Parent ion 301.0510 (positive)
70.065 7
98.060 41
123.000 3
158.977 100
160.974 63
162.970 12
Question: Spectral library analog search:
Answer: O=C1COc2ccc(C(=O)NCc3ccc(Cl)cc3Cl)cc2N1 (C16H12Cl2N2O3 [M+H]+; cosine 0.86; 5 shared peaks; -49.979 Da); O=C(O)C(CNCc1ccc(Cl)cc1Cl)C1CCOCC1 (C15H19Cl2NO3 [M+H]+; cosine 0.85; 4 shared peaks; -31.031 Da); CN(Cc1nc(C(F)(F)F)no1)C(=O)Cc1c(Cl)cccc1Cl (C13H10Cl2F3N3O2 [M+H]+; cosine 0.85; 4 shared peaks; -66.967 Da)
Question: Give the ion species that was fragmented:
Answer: [M+H]+
Question: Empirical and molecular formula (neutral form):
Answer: C13H14Cl2N2O2
Question: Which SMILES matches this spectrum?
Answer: O=C1CCCC(C(=O)NCc2ccc(Cl)cc2Cl)N1
Question: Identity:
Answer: (2R)-N-[(2,4-dichlorophenyl)methyl]-6-oxopiperidine-2-carboxamide
Question: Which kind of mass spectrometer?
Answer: Bruker timsTOF Pro 2
Question: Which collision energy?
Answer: 40 eV
Question: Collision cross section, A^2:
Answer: 173.4
